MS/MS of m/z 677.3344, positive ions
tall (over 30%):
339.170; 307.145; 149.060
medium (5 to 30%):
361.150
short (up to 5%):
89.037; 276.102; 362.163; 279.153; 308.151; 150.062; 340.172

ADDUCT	[2M+H]+
FORMULA	C20H22N2O3
FRAGMENTS	339.170 C20H23N2O3+, 307.145 C19H19N2O2+, 276.102 C18H14NO2+, 149.060 C9H9O2+, 89.037 C7H5+
GROUPS	amide, lactam, methoxy, benzene ring
SMILES	C1CC(N(C)C(=O)c2cccc(COC)c2)C(=O)N1c1ccccc1
INSTRUMENT	Bruker timsTOF Pro 2
COLLISION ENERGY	40 eV
CCS	255.7
